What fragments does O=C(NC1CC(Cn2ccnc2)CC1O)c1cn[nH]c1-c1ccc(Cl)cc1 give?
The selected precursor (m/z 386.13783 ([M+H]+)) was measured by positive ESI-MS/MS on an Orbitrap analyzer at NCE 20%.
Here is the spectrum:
STRONG [30-100%]: 386.13712 [C19H21ClN5O2+]	318.10038 [C16H17ClN3O2+] | MEDIUM [5-30%]: 205.01630 [C10H6ClN2O+]	96.08042 [C6H10N+]	69.04438 [C3H5N2+] | WEAK [0-5%]: 300.08978 [C16H15ClN3O+]	222.04274 [C10H9ClN3O+]
